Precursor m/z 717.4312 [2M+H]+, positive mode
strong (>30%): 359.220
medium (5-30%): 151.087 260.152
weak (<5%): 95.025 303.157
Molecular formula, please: C18H26N6O2. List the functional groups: amide, methoxy, pyrrolidine, pyrazole. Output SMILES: COC1CC(c2nnc3n2CCC3)N(C(=O)c2cnn(C(C)(C)C)c2)C1. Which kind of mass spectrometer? Bruker timsTOF Pro 2. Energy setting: 20/40/60 eV combined. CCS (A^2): 262.9.
